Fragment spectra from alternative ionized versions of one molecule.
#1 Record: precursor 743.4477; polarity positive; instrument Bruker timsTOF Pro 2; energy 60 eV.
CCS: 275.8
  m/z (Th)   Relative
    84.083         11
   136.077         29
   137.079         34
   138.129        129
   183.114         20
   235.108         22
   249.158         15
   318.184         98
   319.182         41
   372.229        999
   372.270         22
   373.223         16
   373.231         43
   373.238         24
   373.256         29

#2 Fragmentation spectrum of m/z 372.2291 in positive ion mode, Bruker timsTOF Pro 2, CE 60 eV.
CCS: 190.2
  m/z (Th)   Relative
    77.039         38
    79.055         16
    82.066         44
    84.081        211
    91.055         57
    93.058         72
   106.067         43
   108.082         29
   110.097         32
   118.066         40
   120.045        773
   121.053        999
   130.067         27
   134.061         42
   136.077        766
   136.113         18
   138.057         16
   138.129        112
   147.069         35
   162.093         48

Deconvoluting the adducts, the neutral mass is 371.2202 from 743.4477 as [2M+H]+, 371.2218 from 372.2291 as [M+H]+.
{"formula": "C21H29N3O3", "fragments": "from the [M+H]+ precursor, 138.129 C9H16N+; 136.077 C8H10NO+; 121.053 C7H7NO+; 120.045 C7H6NO+; 84.081 C5H10N+", "smiles": "COc1ccccc1N1CC(C(=O)NC2CCN(CC3CC3)CC2)CC1=O"}
